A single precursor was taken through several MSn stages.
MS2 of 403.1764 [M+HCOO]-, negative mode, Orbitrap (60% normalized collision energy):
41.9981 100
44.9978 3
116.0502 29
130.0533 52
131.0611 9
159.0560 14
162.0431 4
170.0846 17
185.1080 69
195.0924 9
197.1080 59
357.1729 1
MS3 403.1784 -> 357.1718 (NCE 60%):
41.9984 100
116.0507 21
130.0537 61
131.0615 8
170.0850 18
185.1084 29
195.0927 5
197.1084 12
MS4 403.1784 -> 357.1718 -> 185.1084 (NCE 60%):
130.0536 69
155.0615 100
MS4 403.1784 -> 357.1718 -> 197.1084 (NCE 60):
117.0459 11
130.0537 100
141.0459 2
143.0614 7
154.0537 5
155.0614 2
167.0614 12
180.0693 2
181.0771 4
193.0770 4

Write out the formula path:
C23H23N4O3- -(CH2O2)-> C22H21N4O- -(C10H8N2O)-> C12H13N2-
C23H23N4O3- -(CH2O2)-> C22H21N4O- -(C9H8N2O)-> C13H13N2-
1. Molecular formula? C22H22N4O
2. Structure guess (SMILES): Cc1cc(C#N)ccc1C(=O)N1CCC(Cc2nc3ccccc3[nH]2)CC1
